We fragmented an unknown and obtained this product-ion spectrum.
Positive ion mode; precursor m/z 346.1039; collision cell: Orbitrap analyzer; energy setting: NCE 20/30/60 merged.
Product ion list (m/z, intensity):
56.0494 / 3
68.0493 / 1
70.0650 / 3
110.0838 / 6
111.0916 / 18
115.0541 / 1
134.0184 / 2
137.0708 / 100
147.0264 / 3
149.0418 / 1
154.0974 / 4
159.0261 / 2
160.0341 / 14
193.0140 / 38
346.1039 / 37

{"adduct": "[M+H]+", "formula": "C17H19N3OS2", "smiles": "c1cc(CCNC(=O)c2c(C)nn(C)c2C)sc1-c1cccs1"}
